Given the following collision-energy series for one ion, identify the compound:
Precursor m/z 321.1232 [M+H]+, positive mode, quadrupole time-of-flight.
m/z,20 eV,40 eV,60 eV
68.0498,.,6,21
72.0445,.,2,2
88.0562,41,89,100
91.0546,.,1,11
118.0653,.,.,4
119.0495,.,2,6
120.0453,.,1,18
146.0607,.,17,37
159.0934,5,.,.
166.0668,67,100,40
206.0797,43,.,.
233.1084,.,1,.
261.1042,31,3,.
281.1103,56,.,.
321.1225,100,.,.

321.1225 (C14H17F4N2O2+) rules the low-energy spectrum, and 88.0562 (C4H7FN+) rules the high-energy one.
FRAGMENTS: 281.1103 C14H15F2N2O2+; 261.1042 C14H14FN2O2+; 166.0668 C9H9FNO+; 146.0607 C6H9FNO2+; 91.0546 C7H7+; 88.0562 C4H7FN+; 68.0498 C4H6N+
FORMULA: C14H16F4N2O2
NAME: (2R,4S)-4-fluoro-N-{2-[2-(trifluoromethyl)phenoxy]ethyl}pyrrolidine-2-carboxamide
SMILES: O=C(NCCOc1ccccc1C(F)(F)F)C1CC(F)CN1
